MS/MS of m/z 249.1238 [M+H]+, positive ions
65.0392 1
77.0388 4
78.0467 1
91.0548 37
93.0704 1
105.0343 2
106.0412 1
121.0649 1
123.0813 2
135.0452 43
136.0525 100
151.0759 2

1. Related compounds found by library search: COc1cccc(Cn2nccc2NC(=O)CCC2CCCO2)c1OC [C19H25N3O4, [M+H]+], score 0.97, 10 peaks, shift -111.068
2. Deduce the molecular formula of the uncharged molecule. C13H16N2O3
3. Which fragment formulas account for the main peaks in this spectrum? 136.0525 C8H8O2+, 135.0452 C8H7O2+, 91.0548 C7H7+, 77.0388 C6H5+
4. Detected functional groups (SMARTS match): methoxy; benzene ring
5. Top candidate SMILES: COc1cccc(CNc2cc(C)on2)c1OC
6. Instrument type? Bruker timsTOF Pro 2
7. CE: 40 eV
8. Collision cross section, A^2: 152.4
